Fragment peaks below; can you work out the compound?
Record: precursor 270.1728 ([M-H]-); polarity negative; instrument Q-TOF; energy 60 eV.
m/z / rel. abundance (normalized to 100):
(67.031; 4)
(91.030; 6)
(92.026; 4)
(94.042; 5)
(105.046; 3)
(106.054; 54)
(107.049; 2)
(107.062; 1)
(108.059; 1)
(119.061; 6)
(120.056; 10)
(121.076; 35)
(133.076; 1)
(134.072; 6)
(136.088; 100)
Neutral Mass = 271.1797
Fragments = 136.088 C7H10N3-, 121.076 C7H9N2-, 106.054 C6H6N2-
Formula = C15H21N5
Smiles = CC(C)c1nccc(N2CCC(c3ncc[nH]3)CC2)n1
Name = 4-[4-(1H-imidazol-2-yl)piperidin-1-yl]-2-(propan-2-yl)pyrimidine
